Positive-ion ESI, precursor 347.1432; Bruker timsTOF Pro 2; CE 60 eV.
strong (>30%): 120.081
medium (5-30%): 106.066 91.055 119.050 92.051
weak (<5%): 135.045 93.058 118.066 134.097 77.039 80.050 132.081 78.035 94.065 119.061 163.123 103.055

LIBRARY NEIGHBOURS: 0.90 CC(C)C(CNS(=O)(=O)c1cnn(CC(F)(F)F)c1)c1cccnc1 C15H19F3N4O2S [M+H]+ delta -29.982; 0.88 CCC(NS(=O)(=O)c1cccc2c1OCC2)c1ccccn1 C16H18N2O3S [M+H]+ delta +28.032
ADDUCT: [M+H]+
FORMULA: C18H22N2O3S
SMILES: CC(C)C(CNS(=O)(=O)c1ccc2c(c1)CCO2)c1cccnc1
